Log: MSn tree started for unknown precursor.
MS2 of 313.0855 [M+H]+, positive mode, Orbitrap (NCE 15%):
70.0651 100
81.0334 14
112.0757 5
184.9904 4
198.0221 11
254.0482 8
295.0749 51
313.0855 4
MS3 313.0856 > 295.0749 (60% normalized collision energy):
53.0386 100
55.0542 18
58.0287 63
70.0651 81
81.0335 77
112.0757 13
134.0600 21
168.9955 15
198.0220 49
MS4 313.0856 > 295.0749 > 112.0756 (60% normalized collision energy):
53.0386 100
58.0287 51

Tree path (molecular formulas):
C13H17N2O5S+ -(H2O)-> C13H15N2O4S+ -(C7H5NO3S)-> C6H10NO+
Question: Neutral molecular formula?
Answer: C13H16N2O5S
Question: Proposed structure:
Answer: CNC(=O)C1CCCN1S(=O)(=O)c1ccccc1C(=O)O
